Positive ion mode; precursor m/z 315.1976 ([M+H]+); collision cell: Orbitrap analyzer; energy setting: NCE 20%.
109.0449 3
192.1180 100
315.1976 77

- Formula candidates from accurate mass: C18H23FN4 (-1.1 ppm), C17H27FO4 (+3.1 ppm), C15H29F3OS (+3.8 ppm); 10 CHNOPSFCl formulas within 5 ppm
- Molecular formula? C18H23FN4
- Note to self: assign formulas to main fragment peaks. 192.1180 C12H15FN+; 109.0449 C7H6F+
- Neutral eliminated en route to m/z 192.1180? C6H9N3
- Notable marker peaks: 109.0449 = fluorobenzyl
- Please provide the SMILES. Cc1cnc(N(C)C2CCCN(Cc3ccccc3F)C2)nc1
- What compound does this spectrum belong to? N-{1-[(2-fluorophenyl)methyl]piperidin-3-yl}-N,5-dimethylpyrimidin-2-amine
